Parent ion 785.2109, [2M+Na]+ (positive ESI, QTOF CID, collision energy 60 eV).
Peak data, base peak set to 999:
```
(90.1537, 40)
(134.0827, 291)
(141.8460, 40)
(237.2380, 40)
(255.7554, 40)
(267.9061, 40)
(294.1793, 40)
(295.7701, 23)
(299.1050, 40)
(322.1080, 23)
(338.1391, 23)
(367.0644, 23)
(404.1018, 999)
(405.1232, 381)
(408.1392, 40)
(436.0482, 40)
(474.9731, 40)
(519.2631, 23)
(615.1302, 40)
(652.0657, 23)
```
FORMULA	C17H21Cl2N5O
FRAGMENTS	404.1018 C17H21Cl2N5NaO+
RDBE	9
SMILES	CC(Cc1c(Cl)cccc1Cl)NC(=O)c1cn(CC2CCCN2)nn1
